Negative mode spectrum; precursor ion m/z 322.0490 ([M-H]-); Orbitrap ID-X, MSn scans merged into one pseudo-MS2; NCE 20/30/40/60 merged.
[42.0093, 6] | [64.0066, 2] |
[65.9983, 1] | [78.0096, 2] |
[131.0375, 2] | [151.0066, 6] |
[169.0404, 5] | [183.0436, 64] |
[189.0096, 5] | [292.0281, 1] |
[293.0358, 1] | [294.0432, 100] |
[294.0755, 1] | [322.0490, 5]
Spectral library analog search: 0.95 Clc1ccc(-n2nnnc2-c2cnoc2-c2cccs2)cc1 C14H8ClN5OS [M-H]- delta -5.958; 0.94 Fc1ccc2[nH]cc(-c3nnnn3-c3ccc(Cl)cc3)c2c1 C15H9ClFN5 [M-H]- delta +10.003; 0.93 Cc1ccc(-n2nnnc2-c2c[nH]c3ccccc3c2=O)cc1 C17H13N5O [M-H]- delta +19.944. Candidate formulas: C11H10ClF4N5 (+0.6 ppm), C9H6F5N7O (+2.7 ppm), C16H10ClN5O (-3.4 ppm); 39 CHNOPSFCl formulas within 5 ppm. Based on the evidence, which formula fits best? C16H10ClN5O. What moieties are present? ketone; nitrile; benzene ring; aryl chloride. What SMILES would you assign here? N#CC(C(=O)c1ccccc1)c1nnnn1-c1ccc(Cl)cc1.
